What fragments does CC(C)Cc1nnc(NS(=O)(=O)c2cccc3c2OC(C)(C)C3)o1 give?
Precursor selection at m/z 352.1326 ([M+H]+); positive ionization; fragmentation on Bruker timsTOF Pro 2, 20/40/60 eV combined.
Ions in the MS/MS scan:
352.1331  100.0 "C16H22N3O4S+"
211.0427  51.7 "C10H11O3S+"
142.0978  35.0 "C6H12N3O+"
91.0543  28.1 "C7H7+"
119.0858  26.2 "C9H11+"
147.0809  13.7 "C10H11O+"
125.0714  12.8 "C6H9N2O+"
146.0729  9.8
131.0499  9.6 "C9H7O+"
193.0323  9.3 "C10H9O2S+"
117.0703  8.1 "C9H9+"
132.0571  8.1
145.0651  5.2 "C10H9O+"
107.0492  4.9 "C7H7O+"
163.0766  4.8
103.0545  4.4 "C8H7+"
Ion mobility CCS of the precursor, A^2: 180.4
